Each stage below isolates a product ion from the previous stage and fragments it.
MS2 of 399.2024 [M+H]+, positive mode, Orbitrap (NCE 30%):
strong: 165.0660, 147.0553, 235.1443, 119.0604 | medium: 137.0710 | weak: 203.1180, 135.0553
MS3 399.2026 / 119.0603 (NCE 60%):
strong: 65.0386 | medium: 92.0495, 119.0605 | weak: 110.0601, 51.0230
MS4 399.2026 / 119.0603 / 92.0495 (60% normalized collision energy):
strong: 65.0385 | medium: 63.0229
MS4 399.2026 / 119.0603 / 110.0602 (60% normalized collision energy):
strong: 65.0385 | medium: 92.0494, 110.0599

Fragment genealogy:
C21H27N4O4+, minus C14H20N2O4 gives C7H7N2+, minus CHN gives C6H6N+
1. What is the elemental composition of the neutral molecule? C21H26N4O4
2. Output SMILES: COC(=O)c1ccc(N2CCN(C(=O)c3cn[nH]c3C3CCCO3)C(C)C2)cc1
